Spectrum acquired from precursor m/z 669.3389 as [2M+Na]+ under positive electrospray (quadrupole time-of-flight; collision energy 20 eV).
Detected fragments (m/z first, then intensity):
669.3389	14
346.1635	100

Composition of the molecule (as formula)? C18H21N5O
Determine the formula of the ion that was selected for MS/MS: C36H42N10NaO2+
Fragmentation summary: 346.1635 C18H21N5NaO+
